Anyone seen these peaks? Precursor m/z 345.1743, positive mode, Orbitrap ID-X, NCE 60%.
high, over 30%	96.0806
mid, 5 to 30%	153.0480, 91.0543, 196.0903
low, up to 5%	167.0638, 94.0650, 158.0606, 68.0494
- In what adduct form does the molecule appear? [M+H]+
- Proposed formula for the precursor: C18H25N4OS+
- What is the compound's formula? C18H24N4OS
- Notes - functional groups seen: amide; tertiary amine; benzene ring; piperidine
- Structure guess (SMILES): Cc1nnc(C2CCN(CC(=O)Nc3ccc(C)c(C)c3)CC2)s1
